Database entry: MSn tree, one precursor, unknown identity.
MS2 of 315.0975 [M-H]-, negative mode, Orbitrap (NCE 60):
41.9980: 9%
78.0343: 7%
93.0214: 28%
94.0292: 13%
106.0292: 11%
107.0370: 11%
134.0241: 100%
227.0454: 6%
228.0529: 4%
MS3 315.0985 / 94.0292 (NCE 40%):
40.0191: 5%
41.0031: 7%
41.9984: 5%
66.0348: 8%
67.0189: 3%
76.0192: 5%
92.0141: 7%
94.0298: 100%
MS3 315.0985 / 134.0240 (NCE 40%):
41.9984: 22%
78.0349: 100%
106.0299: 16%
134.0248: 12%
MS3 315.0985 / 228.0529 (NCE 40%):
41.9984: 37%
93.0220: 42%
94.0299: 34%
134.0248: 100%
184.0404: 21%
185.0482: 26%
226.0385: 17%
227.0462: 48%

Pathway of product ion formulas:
C16H15N2O5-, minus C11H11NO4 gives C5H4NO-
C16H15N2O5-, minus C9H11NO3 gives C7H4NO2-
C16H15N2O5-, minus C4H7O2 gives C12H8N2O3-
formula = C16H16N2O5
smiles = COCCOc1cc(C(=O)Nc2ccc3c(c2)OCO3)ccn1
